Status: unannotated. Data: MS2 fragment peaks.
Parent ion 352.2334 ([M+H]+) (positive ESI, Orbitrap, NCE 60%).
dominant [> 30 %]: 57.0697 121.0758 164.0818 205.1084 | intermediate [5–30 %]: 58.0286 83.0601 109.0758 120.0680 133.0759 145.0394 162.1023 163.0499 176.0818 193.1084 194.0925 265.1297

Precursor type [M+H]+; M(neutral) = 352.2334 - 1.0073 = 351.2261 Da.
Formula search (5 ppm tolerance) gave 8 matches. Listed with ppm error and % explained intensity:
C12H30ClN9O -0.2 ppm, 52%
C11H30N9O2P +0.3 ppm, 52%
C17H29N5O3 -2.6 ppm, 97%
Result: C17H29N5O3 explains the most MS/MS signal at -2.6 ppm, RDBE 6.
Main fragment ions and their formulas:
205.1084 C10H13N4O+, loss of C7H17NO2
164.0818 C8H10N3O+, loss of C9H20N2O2
121.0758 C7H9N2+, loss of C10H21N3O3
83.0601 C4H7N2+, loss of C13H23N3O3
57.0697 C4H9+, loss of C13H21N5O3; butyl cation
Proposed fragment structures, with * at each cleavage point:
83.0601 *c1nccn1C
57.0697 *CC(C)C
Best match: COCC(=O)NC1CN(C(=O)N(C)CC(C)C)CC1c1nccn1C [C17H29N5O3]
